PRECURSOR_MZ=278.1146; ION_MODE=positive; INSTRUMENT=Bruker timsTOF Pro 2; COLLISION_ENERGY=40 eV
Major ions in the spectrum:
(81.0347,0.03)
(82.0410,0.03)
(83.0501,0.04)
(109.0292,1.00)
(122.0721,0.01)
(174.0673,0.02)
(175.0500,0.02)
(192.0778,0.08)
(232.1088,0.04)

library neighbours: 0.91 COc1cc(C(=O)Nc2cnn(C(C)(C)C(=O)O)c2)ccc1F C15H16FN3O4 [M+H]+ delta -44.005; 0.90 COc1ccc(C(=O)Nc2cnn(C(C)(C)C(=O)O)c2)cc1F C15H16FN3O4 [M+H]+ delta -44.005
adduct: [M+H]+
neutral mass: 277.1063
formula: C13H15N3O4
neutral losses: CH2O2 (formic acid (or H2O + CO)) to 232.1088
smiles: Cc1cc(C(=O)Nc2cnn(C(C)(C)C(=O)O)c2)co1
name: 2-methyl-2-[4-(5-methylfuran-3-amido)-1H-pyrazol-1-yl]propanoic acid
